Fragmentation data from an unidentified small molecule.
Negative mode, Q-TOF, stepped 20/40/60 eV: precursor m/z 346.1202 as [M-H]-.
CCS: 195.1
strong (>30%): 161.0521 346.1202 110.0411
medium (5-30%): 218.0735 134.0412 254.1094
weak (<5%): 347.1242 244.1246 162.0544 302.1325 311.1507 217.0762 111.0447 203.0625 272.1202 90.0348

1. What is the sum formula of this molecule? C17H18FN3O4
2. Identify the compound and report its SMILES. O=C(O)CN(C(=O)c1ccn(-c2ccc(F)cc2)n1)C1CCOCC1
3. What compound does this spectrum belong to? 2-{1-[1-(4-fluorophenyl)-1H-pyrazol-3-yl]-N-(oxan-4-yl)formamido}acetic acid
